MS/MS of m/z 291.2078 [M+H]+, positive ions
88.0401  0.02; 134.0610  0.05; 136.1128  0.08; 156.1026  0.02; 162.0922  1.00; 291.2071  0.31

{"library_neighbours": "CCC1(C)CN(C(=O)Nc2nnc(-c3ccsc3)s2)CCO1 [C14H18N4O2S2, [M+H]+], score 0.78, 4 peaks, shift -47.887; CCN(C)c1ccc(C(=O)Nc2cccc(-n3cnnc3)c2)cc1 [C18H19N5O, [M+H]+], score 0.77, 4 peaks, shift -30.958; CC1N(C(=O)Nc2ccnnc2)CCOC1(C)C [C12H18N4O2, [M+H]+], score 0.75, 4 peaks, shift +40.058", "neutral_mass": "290.1994", "formula": "C17H26N2O2", "fragments": "162.0922 C10H12NO+; 136.1128 C9H14N+; 134.0610 C8H8NO+", "name": "2-cyclobutyl-N-[(1R,2R)-2-hydroxycyclohexyl]-N,1-dimethyl-1H-pyrrole-3-carboxamide", "smiles": "CN(C(=O)c1ccn(C)c1C1CCC1)C1CCCCC1O", "instrument": "Bruker timsTOF Pro 2", "collision_energy": "20 eV"}
